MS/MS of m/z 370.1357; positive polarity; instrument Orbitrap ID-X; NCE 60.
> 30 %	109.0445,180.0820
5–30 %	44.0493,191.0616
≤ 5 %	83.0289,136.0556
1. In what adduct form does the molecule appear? [M+H]+
2. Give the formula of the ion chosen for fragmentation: C20H18F2N3O2+
3. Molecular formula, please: C20H17F2N3O2
4. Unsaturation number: 13
5. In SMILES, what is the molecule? O=C(Cc1ccc(F)cc1)NCCOc1ccc(-c2ccc(F)cc2)nn1
